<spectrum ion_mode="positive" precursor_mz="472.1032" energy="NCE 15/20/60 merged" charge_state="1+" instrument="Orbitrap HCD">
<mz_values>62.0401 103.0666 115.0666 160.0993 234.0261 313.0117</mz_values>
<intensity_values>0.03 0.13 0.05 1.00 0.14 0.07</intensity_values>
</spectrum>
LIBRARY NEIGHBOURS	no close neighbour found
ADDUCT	[M+H]+
NEUTRAL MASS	471.0959
FORMULA	C17H19F2N7O3S2
FRAGMENTS	313.0117 C12H10FN2O3S2+, 160.0993 C5H11FN5+
GROUPS	sulfone, urea, benzene ring, thiazole, aryl fluoride
SMILES	CS(=O)(=O)c1ccc(-c2sc(NC(=O)NCCc3nnn(CCF)n3)nc2C)cc1F
NAME	NVP-QAV-572
